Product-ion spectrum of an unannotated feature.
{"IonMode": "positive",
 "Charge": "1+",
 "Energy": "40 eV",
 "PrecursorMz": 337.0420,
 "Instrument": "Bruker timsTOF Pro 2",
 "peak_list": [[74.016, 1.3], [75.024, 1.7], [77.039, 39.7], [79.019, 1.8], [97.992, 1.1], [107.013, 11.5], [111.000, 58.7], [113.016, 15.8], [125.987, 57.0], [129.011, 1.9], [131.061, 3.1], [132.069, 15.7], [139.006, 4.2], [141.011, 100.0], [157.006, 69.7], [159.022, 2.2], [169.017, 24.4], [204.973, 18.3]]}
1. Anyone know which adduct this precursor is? [M+H]+
2. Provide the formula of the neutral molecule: C15H13ClN2O3S
3. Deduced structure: COc1cc(S(=O)(=O)n2c(C)nc3ccccc32)ccc1Cl
4. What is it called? 1-(4-chloro-3-methoxybenzenesulfonyl)-2-methyl-1H-1,3-benzodiazole
